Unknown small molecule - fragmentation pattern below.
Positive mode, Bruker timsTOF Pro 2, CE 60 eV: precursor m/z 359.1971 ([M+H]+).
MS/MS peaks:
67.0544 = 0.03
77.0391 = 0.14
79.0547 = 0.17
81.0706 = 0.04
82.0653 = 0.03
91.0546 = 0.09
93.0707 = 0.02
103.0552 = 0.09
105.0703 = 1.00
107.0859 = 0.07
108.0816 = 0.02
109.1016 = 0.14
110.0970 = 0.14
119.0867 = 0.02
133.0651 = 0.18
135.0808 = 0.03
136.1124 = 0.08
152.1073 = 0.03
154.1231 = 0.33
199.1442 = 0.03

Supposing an [M+H]+ ion, M works out to 359.1971 - 1.0073 = 358.1898 Da.
10 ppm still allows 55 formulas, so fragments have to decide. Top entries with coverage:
C13H26N8O2S -0.3 ppm, 100%
C20H26N2O4 +1.6 ppm, 100%
C17H27FN2O5 -1.6 ppm, 100%
C15H27ClN6O2 +4.0 ppm, 100%
Tied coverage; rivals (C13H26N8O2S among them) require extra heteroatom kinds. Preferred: C20H26N2O4, +1.6 ppm, RDBE 9.
Candidate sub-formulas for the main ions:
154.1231 C9H16NO+, loss of C11H11NO3
133.0651 C9H9O+, loss of C11H18N2O3
110.0970 C7H12N+, loss of C13H15NO4
109.1016 C8H13+, loss of C12H14N2O4
105.0703 C8H9+, loss of C12H18N2O4
103.0552 C8H7+, loss of C12H20N2O4
91.0546 C7H7+, loss of C13H20N2O4; benzyl/tropylium
79.0547 C6H7+, loss of C14H20N2O4
77.0391 C6H5+, loss of C14H22N2O4; phenyl
Q: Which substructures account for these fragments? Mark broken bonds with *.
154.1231 *C1CCC(C2CCN(*)CC2)O1
133.0651 *Cc1ccc2c(c1)COC2
Match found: C20H26N2O4 / NC(=O)C1CCC(C2CCN(C(=O)Cc3ccc4c(c3)COC4)CC2)O1
